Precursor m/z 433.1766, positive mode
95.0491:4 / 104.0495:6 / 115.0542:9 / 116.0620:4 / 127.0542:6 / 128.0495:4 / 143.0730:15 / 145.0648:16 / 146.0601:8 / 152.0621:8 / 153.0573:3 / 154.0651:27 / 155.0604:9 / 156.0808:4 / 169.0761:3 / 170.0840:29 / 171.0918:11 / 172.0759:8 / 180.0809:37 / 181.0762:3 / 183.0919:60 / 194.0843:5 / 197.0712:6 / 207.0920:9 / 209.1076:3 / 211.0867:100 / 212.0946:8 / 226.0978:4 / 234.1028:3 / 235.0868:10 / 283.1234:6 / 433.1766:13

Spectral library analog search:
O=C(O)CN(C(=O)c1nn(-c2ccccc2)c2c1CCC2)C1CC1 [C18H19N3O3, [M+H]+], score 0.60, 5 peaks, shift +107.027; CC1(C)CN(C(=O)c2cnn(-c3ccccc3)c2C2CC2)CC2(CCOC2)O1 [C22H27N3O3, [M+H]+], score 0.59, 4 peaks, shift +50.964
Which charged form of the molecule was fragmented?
[M+H]+
Candidate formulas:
C20H27F3N2O3S (-0.3 ppm), C26H20N6O (-1.2 ppm), C14H28F3N6O2PS (+2.1 ppm); 91 CHNOPSFCl formulas within 5 ppm
Assigned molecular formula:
C26H20N6O
Determine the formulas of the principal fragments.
211.0867 C13H11N2O+, 183.0919 C12H11N2+, 170.0840 C11H10N2+
Annotation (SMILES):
O=C(Cn1nnc(-c2ccncc2)c1-c1ccccc1)Nc1ccc(-c2ccccc2)cn1
Compound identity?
IWP-O1
MS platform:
Orbitrap ID-X, MSn scans merged into one pseudo-MS2
Which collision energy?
NCE 20/30/40/60 merged
